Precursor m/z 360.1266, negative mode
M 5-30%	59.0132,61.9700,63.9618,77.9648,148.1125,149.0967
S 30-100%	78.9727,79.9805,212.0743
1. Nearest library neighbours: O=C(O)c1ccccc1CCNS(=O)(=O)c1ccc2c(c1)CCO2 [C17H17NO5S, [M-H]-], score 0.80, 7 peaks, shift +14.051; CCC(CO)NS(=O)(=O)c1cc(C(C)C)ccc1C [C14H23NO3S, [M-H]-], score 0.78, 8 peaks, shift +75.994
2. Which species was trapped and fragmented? [M-H]-
3. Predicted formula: C19H23NO4S
4. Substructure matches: carboxylic acid; sulfonamide; benzene ring
5. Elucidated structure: c1c(CC)ccc(CC)c1S(=O)(=O)NC(CC(=O)O)c1ccccc1
6. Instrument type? Orbitrap ID-X
7. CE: 60% (normalized)
